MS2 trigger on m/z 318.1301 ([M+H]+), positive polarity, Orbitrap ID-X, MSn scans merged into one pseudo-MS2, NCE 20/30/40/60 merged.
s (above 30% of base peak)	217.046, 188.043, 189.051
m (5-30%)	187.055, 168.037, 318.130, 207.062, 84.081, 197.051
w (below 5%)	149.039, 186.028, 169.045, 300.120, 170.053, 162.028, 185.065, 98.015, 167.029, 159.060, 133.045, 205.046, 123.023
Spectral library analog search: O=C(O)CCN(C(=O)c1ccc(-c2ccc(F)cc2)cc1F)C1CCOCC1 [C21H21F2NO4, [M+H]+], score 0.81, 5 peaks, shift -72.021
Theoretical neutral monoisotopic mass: 317.1227
What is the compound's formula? C18H17F2NO2
MS2 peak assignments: 217.046 C13H7F2O+; 189.051 C12H7F2+; 188.043 C12H6F2+; 168.037 C12H5F+; 84.081 C5H10N+
Characteristic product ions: 84.081 = tetrahydropyridinium (piperidine type)
What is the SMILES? c1ccc(F)c(-c2cccc(C(=O)N3CCCC(O)C3)c2)c1F
